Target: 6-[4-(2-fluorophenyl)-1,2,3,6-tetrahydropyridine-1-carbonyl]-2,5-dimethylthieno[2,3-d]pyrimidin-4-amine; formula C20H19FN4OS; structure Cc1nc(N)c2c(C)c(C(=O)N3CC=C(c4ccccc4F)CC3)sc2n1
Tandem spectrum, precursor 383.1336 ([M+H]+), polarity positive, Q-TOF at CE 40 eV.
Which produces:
mz_values: [206.039,235.065,178.044,383.133,137.017,208.041,237.063,180.059,218.039,165.012]
intensity_values: [100,50,12,11,10,8,4,4,4,3]
annotation: ["C9H8N3OS+","C10H11N4OS+","C8H8N3S+","C20H20FN4OS+",null,"C8H8N4OS+",null,"C8H10N3S+","C10H8N3OS+",null]
